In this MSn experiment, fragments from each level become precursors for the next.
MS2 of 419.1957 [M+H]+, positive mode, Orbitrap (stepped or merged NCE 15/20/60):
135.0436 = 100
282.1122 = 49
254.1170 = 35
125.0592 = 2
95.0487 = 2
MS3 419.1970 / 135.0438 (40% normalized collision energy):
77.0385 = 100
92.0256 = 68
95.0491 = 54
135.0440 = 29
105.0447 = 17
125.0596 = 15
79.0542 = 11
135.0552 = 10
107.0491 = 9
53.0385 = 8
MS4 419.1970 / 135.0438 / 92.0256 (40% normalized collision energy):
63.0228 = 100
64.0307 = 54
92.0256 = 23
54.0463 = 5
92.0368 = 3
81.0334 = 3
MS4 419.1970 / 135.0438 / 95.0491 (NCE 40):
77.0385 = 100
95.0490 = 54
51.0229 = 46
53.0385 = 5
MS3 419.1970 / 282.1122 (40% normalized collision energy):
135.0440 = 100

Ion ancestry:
C25H27N2O4+, minus C17H20N2O2 gives C8H7O2+, minus C2H3O gives C6H4O+
C25H27N2O4+, minus C17H20N2O2 gives C8H7O2+, minus C2O gives C6H7O+
C25H27N2O4+, minus C8H11NO gives C17H16NO3+
{"formula": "C25H26N2O4", "smiles": "CCOc1ccc(NC(=O)C(Cc2ccccc2)NC(=O)c2ccc(OC)cc2)cc1"}
